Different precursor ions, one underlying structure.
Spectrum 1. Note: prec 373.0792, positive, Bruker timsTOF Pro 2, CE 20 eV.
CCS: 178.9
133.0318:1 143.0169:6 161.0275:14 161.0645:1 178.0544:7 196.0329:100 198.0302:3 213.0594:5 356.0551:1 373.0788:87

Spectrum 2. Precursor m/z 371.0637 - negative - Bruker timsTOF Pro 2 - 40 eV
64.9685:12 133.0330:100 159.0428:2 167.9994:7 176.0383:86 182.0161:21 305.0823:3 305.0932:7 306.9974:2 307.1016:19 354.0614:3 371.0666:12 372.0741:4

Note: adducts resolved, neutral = 372.0719 from 373.0792 as [M+H]+; 372.0710 from 371.0637 as [M-H]-.
1. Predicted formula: C16H18ClFN2O3S
2. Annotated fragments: from the [M-H]- precursor, 307.1016 C16H17ClFN2O-; 182.0161 C9H6ClFN-; 176.0383 C6H10NO3S-; 133.0330 C5H9O2S-; 64.9685 HO2S-
3. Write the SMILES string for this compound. O=C(NCCc1c[nH]c2cc(F)c(Cl)cc12)C1CCCS(=O)(=O)C1
